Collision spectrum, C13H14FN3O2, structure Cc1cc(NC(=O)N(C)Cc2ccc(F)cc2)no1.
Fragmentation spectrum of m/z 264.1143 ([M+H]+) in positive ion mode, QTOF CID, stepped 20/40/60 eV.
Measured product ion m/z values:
109.0452(100) C7H6F+; 83.0291(15); 207.0937(7); 148.0564(2) C9H7FN+
